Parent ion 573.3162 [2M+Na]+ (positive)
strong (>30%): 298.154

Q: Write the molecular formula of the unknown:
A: C15H21N3O2
Q: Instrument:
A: Bruker timsTOF Pro 2
Q: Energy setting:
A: 40 eV
Q: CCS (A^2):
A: 234.2
